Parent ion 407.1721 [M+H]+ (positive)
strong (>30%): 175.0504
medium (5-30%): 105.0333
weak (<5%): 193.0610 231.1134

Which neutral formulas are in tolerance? C22H22N4O4 (+1.8 ppm), C20H24F2N4OS (+2.3 ppm), C13H32FN4O3PS2 (+2.6 ppm); 69 CHNOPSFCl formulas within 5 ppm
Chemical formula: C22H22N4O4
Give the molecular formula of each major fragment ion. 175.0504 C9H7N2O2+; 105.0333 C7H5O+
Characteristic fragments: 105.0333 = benzoyl
What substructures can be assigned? amide; ketone; methoxy; benzene ring; pyridine; piperazine
Suggested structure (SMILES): COc1ccnc2[nH]cc(C(=O)C(=O)N3CCN(C(=O)c4ccccc4)CC3C)c12
Which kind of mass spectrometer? Orbitrap ID-X
CE: NCE 30
